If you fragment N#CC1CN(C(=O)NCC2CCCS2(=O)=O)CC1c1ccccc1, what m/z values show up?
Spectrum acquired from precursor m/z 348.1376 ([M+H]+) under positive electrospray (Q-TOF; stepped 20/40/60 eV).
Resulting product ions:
strong (>30%): 348.139 [C17H22N3O3S+] 173.108 [C11H13N2+] 129.070 [C10H9+]
medium (5-30%): 199.087 [C12H11N2O+] 156.081 [C11H10N+] 143.073 [C10H9N+] 128.062 [C10H8+] 115.054 [C9H7+]
